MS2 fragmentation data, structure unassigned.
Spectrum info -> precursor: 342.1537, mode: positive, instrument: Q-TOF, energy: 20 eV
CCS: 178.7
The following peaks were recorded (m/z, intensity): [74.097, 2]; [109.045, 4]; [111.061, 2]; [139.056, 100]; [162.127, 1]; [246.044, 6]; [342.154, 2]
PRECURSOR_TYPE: [M+H]+
Give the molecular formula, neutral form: C17H24FNO3S
What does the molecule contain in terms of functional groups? amide, methoxy, benzene ring, aryl fluoride
Assigned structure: COc1ccc(F)cc1CS(=O)CC(=O)NC1CCC(C)CC1
